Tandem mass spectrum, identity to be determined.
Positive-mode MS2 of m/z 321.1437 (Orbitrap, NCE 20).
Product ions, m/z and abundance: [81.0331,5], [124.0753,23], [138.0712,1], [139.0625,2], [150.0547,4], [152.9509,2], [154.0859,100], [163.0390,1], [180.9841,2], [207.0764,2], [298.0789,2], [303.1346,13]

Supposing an [M+H]+ ion, M works out to 321.1437 - 1.0073 = 320.1364 Da.
Even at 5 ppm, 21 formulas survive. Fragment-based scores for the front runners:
C10H21N6O4P +0.7 ppm, 85%
C14H22F2N2O2S -1.8 ppm, 96%
C9H17FN8O4 +2.3 ppm, 87%
C16H20N2O5 -2.5 ppm, 95%
C9H20N8O3S -4.6 ppm, 96%
Tied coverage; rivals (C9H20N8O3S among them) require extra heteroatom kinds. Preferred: C16H20N2O5, -2.5 ppm, RDBE 8.
My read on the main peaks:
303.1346 C16H19N2O4+, loss of water (H2O)
154.0859 C8H12NO2+, loss of C8H9NO3
150.0547 C8H8NO2+, loss of C8H13NO3
124.0753 C7H10NO+, loss of C9H11NO4
81.0331 C5H5O+, loss of C11H16N2O4
Fragment-to-structure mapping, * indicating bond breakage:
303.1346 *C(C)(CNC(=O)Nc1cccc(OC)c1OC)c1ccco1
154.0859 *Nc1cccc(OC)c1OC
150.0547 *Nc1cccc(OC)c1OC
124.0753 *NCC(*)(C)c1ccco1
Candidate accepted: c1ccc(OC)c(OC)c1NC(=O)NCC(C)(O)c1ccco1, C16H20N2O5.
